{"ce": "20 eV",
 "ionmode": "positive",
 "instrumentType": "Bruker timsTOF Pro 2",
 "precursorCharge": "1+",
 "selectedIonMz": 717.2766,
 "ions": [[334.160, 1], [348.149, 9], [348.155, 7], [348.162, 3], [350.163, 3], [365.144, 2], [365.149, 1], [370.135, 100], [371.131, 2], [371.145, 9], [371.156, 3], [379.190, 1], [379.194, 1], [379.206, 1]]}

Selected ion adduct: [2M+Na]+
Based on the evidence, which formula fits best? C18H19F2N3O2
Which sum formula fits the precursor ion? C36H38F4N6NaO4+
